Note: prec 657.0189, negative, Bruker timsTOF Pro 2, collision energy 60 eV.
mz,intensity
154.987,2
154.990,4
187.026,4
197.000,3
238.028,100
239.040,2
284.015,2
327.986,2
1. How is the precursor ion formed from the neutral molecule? [2M-H]-
2. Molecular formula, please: C13H12ClNO5S
3. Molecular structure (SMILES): O=C(NC1(C(=O)O)CCSC1)c1cc(Cl)c2c(c1)OCO2
